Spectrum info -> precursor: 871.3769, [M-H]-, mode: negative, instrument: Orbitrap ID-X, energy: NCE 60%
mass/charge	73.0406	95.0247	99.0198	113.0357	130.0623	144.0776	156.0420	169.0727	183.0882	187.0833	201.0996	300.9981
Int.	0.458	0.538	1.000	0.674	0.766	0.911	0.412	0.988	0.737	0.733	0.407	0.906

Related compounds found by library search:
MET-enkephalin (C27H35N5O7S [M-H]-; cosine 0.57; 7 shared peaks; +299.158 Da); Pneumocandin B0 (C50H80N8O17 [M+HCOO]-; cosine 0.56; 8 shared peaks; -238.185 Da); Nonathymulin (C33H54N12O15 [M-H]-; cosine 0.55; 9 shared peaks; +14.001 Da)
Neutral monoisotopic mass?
872.3817
Composition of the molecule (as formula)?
C42H52N10O11
Determine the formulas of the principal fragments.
201.0996 C7H13N4O3-, 99.0198 C3H3N2O2-, 73.0406 C2H5N2O-
Structural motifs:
amide, phenol, alcohol, primary amine, benzene ring, indole
Deduced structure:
CC(NC(=O)CN)C(=O)NC(CO)C(=O)NC(Cc1ccccc1)C(=O)NC(Cc1ccc(O)cc1)C(=O)NC(CO)C(=O)NC(Cc1c[nH]c2ccccc12)C(=O)NCC(N)=O
What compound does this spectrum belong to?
Leucokinin VIII
